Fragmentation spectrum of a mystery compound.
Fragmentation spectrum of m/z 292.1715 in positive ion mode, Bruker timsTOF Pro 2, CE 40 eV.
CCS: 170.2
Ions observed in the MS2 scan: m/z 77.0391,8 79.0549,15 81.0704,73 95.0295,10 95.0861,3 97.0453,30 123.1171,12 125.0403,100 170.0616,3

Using [M+H]+, the arithmetic 292.1715 - 1.0073 gives 291.1642 Da for M.
Candidates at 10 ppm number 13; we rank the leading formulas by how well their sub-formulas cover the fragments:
C10H22FN7S +0.3 ppm, 100%
C17H22FNO2 +2.6 ppm, 100%
C10H19F2N7O +7.9 ppm, 100%
C10H22FN7S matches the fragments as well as C17H22FNO2; still, the formula is C17H22FNO2 (+2.6 ppm, RDBE 7).
Fragment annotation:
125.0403 C7H6FO+, loss of C10H17NO
123.1171 C9H15+, loss of C8H8FNO2
97.0453 C6H6F+, loss of C11H17NO2
95.0295 C6H4F+, loss of C11H19NO2
81.0704 C6H9+, loss of C11H14FNO2
77.0391 C6H5+, loss of C11H18FNO2; phenyl
For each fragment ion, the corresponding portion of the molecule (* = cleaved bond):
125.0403 *COc1ccccc1F
123.1171 *C(C)C1CC2CCC1C2
97.0453 *c1ccccc1F
95.0295 *c1ccccc1F
Matched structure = N-(1-{bicyclo[2.2.1]heptan-2-yl}ethyl)-2-(2-fluorophenoxy)acetamide, C17H22FNO2, CC(NC(=O)COc1ccccc1F)C1CC2CCC1C2
